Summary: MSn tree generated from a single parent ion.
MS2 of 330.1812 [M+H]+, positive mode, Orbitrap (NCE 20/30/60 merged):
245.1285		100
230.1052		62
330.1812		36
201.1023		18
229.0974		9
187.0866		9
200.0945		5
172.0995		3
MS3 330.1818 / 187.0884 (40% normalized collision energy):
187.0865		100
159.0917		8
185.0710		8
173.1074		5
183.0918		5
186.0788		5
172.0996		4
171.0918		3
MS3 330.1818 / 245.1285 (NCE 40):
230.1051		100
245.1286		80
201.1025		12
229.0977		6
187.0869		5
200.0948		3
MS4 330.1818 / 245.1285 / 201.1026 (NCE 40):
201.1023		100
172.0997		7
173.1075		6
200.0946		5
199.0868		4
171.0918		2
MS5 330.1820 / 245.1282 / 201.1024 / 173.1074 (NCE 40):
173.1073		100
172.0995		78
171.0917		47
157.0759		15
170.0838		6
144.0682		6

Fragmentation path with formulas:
C18H24N3O3+, minus C4H7NO gives C14H17N2O2+, minus C2H4O gives C12H13N2O+, minus CO gives C11H13N2+
Empirical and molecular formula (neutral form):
C18H23N3O3
Structure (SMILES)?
c12c(c(C)nc3c(OC)cc(OC)cc13)CN(C(=O)NC(C)C)C2
Compound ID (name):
N-isopropyl-6,8-dimethoxy-4-methyl-1,3-dihydro-2H-pyrrolo[3,4-c]quinoline-2-carboxamide
